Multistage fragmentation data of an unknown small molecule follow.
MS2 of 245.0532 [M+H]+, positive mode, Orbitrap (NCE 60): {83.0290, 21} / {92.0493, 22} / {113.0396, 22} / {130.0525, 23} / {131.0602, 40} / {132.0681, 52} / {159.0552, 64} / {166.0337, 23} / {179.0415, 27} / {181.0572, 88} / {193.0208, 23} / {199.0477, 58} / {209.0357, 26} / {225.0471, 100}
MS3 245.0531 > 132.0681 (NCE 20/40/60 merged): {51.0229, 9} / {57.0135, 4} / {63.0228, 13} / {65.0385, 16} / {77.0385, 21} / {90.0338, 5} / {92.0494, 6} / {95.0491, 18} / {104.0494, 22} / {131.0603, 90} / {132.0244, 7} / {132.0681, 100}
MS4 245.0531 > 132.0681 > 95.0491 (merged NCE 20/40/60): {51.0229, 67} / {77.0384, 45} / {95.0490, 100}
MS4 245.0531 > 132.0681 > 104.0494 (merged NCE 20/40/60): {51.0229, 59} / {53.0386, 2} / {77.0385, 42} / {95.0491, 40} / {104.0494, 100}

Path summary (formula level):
C10H8F3N2O2+ -(C2F3O2)-> C8H8N2+ -(CH2N)-> C7H6N+
formula: C10H7F3N2O2
smiles: Cn1c(C(F)(F)F)nc2cc(C(=O)O)ccc21
